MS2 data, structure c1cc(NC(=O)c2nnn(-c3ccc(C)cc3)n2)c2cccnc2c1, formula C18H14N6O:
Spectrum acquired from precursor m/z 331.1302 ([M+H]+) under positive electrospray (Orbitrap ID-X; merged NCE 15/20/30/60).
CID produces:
high (above 30% of base peak):
91.054 [C7H7+]	109.064	119.060
mid (5-30%):
65.038	171.055 [C10H7N2O+]	185.071	275.118	331.130 [C18H15N6O+]
low (below 5%):
184.063
